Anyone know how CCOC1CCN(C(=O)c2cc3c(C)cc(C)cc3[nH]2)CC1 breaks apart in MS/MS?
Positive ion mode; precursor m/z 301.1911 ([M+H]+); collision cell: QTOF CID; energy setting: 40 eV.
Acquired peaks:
84.0807 18 (C5H10N+) | 117.0703 31 | 128.0705 3 (C6H10NO2+) | 130.1231 5 (C7H16NO+) | 144.0813 39 (C10H10N+) | 158.0965 3 | 172.0763 100 (C11H10NO+)
Ion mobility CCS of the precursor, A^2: 178.7
